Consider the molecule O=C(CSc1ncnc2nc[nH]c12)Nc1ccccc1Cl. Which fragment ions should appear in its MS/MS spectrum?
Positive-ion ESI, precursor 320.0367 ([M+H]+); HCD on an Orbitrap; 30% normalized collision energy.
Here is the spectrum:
BEGIN PEAKS
[165.0228,66] [C6H5N4S+]
[167.0386,12] [C6H7N4S+]
[193.0178,100] [C7H5N4OS+]
END PEAKS
